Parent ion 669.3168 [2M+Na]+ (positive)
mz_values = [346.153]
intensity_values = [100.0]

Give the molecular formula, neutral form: C19H21N3O2
Can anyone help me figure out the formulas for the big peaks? 346.153 C19H21N3NaO2+
Determine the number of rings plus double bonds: 11
Instrument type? Bruker timsTOF Pro 2
Energy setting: 40 eV
CCS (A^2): 244.7
